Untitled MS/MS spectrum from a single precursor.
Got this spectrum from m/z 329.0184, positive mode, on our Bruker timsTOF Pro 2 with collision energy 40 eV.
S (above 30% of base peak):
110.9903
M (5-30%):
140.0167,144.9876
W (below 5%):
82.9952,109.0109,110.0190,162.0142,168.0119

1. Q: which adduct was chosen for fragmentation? [M+H]+
2. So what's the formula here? C13H13ClN2O2S2
3. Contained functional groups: amide, thiophene, aryl chloride
4. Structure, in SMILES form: O=C(CNC(=O)c1cccs1)NCCc1ccc(Cl)s1
5. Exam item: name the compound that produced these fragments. N-[2-(5-chlorothiophen-2-yl)ethyl]-2-[(thiophen-2-yl)formamido]acetamide
